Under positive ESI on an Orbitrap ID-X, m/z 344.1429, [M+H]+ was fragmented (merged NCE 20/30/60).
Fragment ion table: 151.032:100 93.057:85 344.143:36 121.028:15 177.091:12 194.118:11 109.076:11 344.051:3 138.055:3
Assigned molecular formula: C18H21N3O2S
Contained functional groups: amide; benzene ring; pyridine
SMILES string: CC(C)COc1ccc(C(=O)NC(=S)NCc2cccnc2)cc1
Title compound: N-(4-isobutoxybenzoyl)-N'-(3-pyridinylmethyl)thiourea
